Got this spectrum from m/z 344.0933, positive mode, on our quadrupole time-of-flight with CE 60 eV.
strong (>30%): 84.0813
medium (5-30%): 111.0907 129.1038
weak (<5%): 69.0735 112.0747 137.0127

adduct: [M+H]+
formula: C15H19Cl2N3O2
fragments: 112.0747 C6H10NO+; 111.0907 C6H11N2+; 84.0813 C5H10N+
smiles: CC1CCNC(=O)C1NC(=O)NCCc1cc(Cl)cc(Cl)c1
name: 1-[2-(3,5-dichlorophenyl)ethyl]-3-(4-methyl-2-oxopiperidin-3-yl)urea
